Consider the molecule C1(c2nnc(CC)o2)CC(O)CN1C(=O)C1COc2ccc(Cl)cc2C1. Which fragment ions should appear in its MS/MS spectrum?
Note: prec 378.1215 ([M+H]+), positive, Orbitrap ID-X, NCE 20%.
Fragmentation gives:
strong (>30%): 86.060 184.108 99.055 68.049
medium (5-30%): 378.121 280.074
weak (<5%): 167.026
